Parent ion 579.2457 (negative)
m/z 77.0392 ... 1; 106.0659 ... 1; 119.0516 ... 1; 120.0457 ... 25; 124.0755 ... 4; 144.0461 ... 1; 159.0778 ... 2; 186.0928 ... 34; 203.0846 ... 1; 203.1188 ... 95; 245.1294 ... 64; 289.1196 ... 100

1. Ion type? [2M-H]-
2. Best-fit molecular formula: C15H18N2O4
3. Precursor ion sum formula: C30H35N4O8-
4. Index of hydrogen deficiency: 8
5. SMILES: O=C(C)NC1CCCN(C(=O)c2ccc(C(=O)O)cc2)C1
6. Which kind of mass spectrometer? Bruker timsTOF Pro 2
7. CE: 60 eV
8. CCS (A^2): 234.4
